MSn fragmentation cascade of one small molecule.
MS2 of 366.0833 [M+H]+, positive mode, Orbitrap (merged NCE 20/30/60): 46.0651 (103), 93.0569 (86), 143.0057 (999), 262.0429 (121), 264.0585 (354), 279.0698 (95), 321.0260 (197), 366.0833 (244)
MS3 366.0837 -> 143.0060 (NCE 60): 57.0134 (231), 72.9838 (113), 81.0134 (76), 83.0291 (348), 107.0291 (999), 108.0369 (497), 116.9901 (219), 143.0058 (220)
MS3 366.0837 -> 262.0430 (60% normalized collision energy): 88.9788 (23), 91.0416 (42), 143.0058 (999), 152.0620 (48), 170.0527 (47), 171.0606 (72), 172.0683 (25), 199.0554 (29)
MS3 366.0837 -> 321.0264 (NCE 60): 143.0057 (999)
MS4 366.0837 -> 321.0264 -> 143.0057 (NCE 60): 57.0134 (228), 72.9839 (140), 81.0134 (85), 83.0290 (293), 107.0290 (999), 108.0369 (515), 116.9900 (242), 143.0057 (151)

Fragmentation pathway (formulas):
C17H18ClFN3OS+ -(C10H13N3OS)-> C7H5ClF+
C17H18ClFN3OS+ -(C3H8N2S)-> C14H10ClFNO+
C17H18ClFN3OS+ -(C2H7N)-> C15H11ClFN2OS+ -(C8H6N2OS)-> C7H5ClF+
Formula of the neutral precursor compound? C17H17ClFN3OS. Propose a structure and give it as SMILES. CCNC(=S)NN=Cc1cccc(OCc2c(F)cccc2Cl)c1.
